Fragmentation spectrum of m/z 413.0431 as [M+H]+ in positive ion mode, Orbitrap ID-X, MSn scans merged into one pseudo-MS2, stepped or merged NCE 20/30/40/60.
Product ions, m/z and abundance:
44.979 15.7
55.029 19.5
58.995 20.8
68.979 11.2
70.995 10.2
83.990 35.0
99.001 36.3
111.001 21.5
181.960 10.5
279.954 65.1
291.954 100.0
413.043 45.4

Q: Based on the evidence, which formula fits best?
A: C19H17BrN4S
Q: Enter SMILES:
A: Brc1ccc(-c2nnc3sc(CNCCc4ccccc4)cn23)cc1
